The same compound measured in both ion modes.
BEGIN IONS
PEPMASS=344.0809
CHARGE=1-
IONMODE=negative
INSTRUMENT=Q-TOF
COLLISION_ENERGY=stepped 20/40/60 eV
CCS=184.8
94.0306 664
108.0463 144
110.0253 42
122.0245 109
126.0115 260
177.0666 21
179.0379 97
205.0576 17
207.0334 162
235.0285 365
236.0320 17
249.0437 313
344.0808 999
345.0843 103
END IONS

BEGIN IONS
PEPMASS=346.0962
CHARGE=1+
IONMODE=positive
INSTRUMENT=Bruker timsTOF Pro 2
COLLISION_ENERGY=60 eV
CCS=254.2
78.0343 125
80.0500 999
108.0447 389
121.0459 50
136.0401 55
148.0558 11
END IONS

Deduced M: 345.0882 from 344.0809 as [M-H]-; 345.0889 from 346.0962 as [M+H]+.
Based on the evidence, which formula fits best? C17H16ClN3O3
Peak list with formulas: from the [M-H]- precursor, 249.0437 C12H10ClN2O2-; 235.0285 C11H8ClN2O2-; 207.0334 C10H8ClN2O-; 126.0115 C6H5ClN-; 94.0306 C5H4NO-
Give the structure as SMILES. O=C(Cn1ccccc1=O)NC1CCN(c2cccc(Cl)c2)C1=O
